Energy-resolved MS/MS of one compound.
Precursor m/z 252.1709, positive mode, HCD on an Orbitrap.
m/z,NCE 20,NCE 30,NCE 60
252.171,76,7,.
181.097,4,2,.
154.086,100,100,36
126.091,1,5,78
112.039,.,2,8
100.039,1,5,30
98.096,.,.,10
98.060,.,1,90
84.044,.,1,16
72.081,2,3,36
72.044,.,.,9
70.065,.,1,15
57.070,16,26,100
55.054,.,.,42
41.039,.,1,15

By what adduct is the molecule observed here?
[M+H]+
What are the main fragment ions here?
126.091 C7H12NO+; 98.096 C6H12N+; 98.060 C5H8NO+; 84.044 C4H6NO+; 72.081 C4H10N+; 70.065 C4H8N+; 57.070 C4H9+; 55.054 C4H7+
State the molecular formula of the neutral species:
C13H21N3O2
Resolved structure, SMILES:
CC(C)(C)c1noc(CCC(=O)N2CCCC2)n1
